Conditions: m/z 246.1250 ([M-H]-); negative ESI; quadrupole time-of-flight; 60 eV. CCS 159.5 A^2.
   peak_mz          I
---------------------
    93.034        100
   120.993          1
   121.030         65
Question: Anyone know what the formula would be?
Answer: C13H17N3O2
Question: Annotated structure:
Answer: N(CCn1ccnc1)Cc1ccc(OC)c(O)c1
